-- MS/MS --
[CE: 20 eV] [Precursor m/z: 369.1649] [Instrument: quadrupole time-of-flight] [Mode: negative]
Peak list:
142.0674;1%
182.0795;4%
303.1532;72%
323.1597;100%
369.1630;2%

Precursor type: [M+HCOO]-. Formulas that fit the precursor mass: C14H23F3N2O3 (+1.9 ppm), C19H29ClS (-3.6 ppm), C17H28N2S2 (-8.3 ppm); 34 CHNOPSFCl formulas within 10 ppm. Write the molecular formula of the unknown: C14H23F3N2O3. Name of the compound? rac-N-[(2R,3S)-2-ethyloxolan-3-yl]-3-(hydroxymethyl)-4-(trifluoromethyl)piperidine-1-carboxamide. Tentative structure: C1(C(F)(F)F)CCN(C(=O)NC2CCOC2CC)CC1CO.
